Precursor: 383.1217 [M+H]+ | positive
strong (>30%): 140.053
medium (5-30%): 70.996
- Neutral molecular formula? C16H22N4O3S2
- Deduce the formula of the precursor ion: C16H23N4O3S2+
- SMILES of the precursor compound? CCS(=O)(=O)N1CCc2c(ncn(Cc3csc(C(C)C)n3)c2=O)C1
- Instrument: Bruker timsTOF Pro 2
- Collision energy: 40 eV
- CCS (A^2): 186.3
